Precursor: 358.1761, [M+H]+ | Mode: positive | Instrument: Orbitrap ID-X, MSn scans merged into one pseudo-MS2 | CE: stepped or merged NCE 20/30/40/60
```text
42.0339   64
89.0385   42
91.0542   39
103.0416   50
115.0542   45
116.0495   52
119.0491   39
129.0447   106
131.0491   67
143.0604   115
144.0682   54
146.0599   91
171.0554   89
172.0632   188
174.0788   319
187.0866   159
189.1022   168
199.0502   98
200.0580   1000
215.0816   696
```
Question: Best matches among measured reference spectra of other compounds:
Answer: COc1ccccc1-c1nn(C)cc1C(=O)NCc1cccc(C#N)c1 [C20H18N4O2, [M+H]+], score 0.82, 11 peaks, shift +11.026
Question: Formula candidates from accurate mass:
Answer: C19H23N3O4 (-0.1 ppm), C11H25ClFN7O3 (-0.9 ppm), C14H24ClN7O2 (+2.3 ppm), C12H29ClN5O3P (-2.3 ppm), C14H23F4N3O3 (+3.6 ppm); 28 CHNOPSFCl formulas within 5 ppm
Question: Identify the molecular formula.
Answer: C19H23N3O4
Question: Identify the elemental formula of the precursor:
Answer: C19H24N3O4+
Question: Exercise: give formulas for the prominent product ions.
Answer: 215.0816 C12H11N2O2+; 200.0580 C11H8N2O2+; 174.0788 C10H10N2O+
Question: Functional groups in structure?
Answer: carboxylic acid; amide; methoxy; benzene ring; pyrazole
Question: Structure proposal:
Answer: COc1ccccc1-c1nn(C)cc1C(=O)NC1CCC(C(=O)O)CC1
